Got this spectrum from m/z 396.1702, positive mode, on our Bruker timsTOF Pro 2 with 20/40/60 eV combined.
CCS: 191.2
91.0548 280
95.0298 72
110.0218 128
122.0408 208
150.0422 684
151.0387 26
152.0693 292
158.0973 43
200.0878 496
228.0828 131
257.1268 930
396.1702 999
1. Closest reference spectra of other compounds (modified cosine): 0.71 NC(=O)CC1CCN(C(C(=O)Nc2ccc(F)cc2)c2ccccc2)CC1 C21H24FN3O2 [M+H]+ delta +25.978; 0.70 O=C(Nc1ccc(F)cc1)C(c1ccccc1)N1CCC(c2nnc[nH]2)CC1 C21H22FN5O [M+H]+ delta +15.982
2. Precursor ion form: [M+H]+
3. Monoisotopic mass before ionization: 395.1621
4. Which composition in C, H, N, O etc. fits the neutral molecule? C20H21F4N3O
5. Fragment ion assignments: 228.0828 C14H11FNO+; 152.0693 C6H9F3N+; 150.0422 C5H5F3N2+; 110.0218 C3H3F3N+; 91.0548 C7H7+
6. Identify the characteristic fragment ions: 91.0548 = benzyl/tropylium
7. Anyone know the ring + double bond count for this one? 10
8. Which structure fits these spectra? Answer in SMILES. c1cccc(C(NC2CCN(CC(F)(F)F)C2)C(=O)Nc2ccc(F)cc2)c1
